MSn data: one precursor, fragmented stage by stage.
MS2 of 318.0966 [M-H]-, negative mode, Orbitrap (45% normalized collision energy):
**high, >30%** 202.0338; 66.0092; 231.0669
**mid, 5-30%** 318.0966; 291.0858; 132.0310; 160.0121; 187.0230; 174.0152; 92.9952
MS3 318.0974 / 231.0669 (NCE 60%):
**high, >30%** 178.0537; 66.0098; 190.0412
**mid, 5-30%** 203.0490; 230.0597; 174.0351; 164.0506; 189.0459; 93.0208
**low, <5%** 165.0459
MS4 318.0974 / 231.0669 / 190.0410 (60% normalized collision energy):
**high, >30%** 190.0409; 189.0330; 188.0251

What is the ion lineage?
C15H11F3N5-, minus CH4F3N gives C14H7N4-, minus C2H3N gives C12H4N3-
1. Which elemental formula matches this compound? C15H12F3N5
2. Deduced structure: FC(F)(F)c1cc(NCC2Cc3ccccc32)n2ncnc2n1
